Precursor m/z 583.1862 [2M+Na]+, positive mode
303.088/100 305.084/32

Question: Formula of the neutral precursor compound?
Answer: C14H17ClN2O2
Question: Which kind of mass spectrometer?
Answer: Bruker timsTOF Pro 2
Question: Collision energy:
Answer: 20/40/60 eV combined
Question: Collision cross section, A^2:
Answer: 234.2
